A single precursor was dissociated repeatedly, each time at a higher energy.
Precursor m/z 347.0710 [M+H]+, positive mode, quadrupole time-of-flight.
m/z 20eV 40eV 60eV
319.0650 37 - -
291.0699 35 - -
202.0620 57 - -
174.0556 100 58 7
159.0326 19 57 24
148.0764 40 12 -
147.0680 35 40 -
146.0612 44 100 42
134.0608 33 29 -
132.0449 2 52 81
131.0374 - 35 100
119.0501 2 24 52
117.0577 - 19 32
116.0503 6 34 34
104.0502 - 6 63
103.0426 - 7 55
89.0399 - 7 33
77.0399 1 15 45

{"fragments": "202.0620 C10H8N3O2+", "formula": "C16H12ClFN4O2", "smiles": "COc1cccc(-n2cc(C(=O)Nc3cccc(F)c3Cl)nn2)c1"}
